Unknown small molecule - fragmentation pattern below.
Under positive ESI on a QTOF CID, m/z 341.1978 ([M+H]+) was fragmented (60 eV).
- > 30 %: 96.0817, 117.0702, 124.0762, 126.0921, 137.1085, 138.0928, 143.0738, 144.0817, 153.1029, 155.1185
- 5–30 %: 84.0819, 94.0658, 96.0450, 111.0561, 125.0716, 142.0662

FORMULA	C19H24N4O2
SMILES	CN1CC2C(CCCN2C(=O)NCCc2cccc3[nH]ccc23)C1=O
